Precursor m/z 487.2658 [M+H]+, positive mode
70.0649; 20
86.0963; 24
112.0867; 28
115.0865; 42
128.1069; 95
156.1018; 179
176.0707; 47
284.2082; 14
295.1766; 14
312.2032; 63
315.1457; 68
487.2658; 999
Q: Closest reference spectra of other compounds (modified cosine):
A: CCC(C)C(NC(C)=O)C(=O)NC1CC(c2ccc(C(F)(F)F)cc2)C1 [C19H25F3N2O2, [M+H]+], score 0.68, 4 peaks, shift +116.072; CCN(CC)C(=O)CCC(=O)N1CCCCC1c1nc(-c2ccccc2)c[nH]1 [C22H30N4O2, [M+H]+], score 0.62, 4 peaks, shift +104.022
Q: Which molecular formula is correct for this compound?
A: C24H34N6O5
Q: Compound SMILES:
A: CC(=O)NC(CC(C)C)C(=O)NC(CCCN=C(N)N)C(=O)Nc1ccc2c(C)cc(=O)oc2c1
Q: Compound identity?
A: Ac-Leu-Arg-AMC
Q: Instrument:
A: Orbitrap ID-X
Q: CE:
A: NCE 20
